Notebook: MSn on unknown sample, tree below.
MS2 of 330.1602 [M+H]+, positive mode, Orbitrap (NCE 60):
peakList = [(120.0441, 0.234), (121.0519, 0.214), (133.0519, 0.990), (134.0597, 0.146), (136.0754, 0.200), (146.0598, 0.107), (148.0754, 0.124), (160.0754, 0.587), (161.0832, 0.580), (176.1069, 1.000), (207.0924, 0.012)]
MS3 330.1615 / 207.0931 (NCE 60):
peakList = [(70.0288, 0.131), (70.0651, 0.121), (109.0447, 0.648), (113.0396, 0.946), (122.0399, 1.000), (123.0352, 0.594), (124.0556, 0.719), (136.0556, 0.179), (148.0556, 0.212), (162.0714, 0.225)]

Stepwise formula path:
C18H21FN3O2+, minus C7H9NO gives C11H12FN2O+
Predicted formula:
C18H20FN3O2
Structure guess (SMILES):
C1(NC(=O)Nc2cccc(F)c2)CCN(c2ccccc2OC)C1
